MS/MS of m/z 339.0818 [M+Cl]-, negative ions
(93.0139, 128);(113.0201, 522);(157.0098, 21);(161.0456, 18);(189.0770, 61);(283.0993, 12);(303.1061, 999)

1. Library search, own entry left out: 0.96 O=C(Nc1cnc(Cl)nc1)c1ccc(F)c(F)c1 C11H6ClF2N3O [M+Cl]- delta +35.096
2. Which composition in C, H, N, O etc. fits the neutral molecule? C15H14F2N4O
3. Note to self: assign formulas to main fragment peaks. 189.0770 C9H9N4O-, 113.0201 C6H3F2-, 93.0139 C6H2F-
4. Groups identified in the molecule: amide; benzene ring; pyrrolidine; pyrimidine; aryl fluoride
5. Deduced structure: O=C(Nc1cnc(N2CCCC2)nc1)c1cc(F)cc(F)c1
6. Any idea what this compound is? 3,5-DIFLUORO-N-[2-(PYRROLIDIN-1-YL)PYRIMIDIN-5-YL]BENZAMIDE
7. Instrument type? Orbitrap ID-X
8. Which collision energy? merged NCE 15/20/60
